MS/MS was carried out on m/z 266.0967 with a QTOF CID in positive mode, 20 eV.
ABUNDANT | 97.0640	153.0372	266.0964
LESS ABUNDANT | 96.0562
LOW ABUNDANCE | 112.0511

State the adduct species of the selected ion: [M+H]+
Give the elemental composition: C12H15N3O2S
Proposed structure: Cc1ccc(S(=O)(=O)Cc2ncnn2C)cc1C
